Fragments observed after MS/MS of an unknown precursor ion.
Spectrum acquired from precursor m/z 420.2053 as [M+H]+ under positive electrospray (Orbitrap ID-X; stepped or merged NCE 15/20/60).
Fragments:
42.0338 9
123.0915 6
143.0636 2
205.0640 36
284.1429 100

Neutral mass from [M+H]+: 420.2053 - 1.0073 = 419.1980 Da.
Formula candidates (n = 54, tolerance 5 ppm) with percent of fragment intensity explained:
C14H30N9O2PS -0.1 ppm, 100%
C15H30ClN9OS -0.6 ppm, 100%
C18H31FN3O5P -1.2 ppm, 100%
C20H29N5O3S -2.6 ppm, 100%
C11H31FN9O3PS -2.9 ppm, 100%
Fragment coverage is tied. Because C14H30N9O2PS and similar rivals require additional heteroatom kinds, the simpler C20H29N5O3S is chosen (-2.6 ppm; RDBE 9).
Annotated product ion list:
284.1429 C13H22N3O2S+, loss of C7H8N2O
123.0915 C7H11N2+, loss of C13H19N3O3S
42.0338 C2H4N+, loss of C18H26N4O3S
Pieces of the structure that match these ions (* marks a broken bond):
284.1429 *CC1CCN(S(=O)(=O)c2cn(C)c(C(C)C)n2)CC1
123.0915 *c1cn(C)c(C(C)C)n1
Note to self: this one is CC(C)c1nc(S(=O)(=O)N2CCC(COc3cc4c(nn3)CCC4)CC2)cn1C, C20H29N5O3S.
